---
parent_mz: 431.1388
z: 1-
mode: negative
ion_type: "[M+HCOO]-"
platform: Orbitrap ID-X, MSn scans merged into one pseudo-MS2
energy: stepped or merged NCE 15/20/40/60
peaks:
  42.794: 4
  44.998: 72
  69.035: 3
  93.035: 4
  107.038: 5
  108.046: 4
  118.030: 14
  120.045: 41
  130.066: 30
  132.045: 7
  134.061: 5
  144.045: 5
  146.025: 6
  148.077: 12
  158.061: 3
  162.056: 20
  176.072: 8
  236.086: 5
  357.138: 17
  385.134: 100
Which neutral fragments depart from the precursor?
CH2O2 (formic acid from the adduct) to 385.134
Formula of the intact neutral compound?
C19H22N4O3S
Proposed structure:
CC1Oc2ccccc2N(CC(=O)NC2CCN(c3nccs3)CC2)C1=O
